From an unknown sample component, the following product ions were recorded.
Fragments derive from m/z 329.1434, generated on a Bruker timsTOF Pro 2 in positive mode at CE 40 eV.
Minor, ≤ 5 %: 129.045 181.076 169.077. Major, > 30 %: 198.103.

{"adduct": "[M+H]+", "formula": "C17H20N4OS", "smiles": "O=C(C1CCCN1c1cnc2ccccc2n1)N1CCSCC1"}
